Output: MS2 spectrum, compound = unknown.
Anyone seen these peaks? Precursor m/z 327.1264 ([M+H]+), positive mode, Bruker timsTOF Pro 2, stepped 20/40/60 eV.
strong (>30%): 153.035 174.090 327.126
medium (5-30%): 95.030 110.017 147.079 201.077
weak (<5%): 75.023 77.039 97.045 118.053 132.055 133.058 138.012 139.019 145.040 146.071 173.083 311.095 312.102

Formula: C17H15FN4O2
Smiles: COc1ccc(F)cc1C(=O)Nc1ccc(-c2ncn(C)n2)cc1
Name: 5-fluoro-2-methoxy-N-[4-(1-methyl-1H-1,2,4-triazol-3-yl)phenyl]benzamide
